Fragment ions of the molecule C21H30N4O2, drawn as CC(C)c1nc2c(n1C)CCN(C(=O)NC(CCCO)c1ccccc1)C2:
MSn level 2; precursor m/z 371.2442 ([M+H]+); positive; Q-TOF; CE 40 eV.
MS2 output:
• 206.129,100.0%
• 131.086,62.6%
• 180.150,46.2%
• 151.124,45.6%
• 223.156,37.0%
• 91.055,13.0%
• 139.124,10.6%
• 163.124,8.2%
• 129.071,4.0%
• 116.063,3.0%
• 137.071,3.0%
Collision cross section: 192.2
